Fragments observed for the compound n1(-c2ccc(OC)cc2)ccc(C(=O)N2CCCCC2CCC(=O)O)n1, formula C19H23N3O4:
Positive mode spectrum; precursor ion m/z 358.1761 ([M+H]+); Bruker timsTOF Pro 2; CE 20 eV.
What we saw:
pk 140.108 6 "C8H14NO+"; pk 201.067 100 "C11H9N2O2+"; pk 219.078 2 "C11H11N2O3+"; pk 340.166 8 "C19H22N3O3+"; pk 358.177 62 "C19H24N3O4+"
CCS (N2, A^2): 188.3
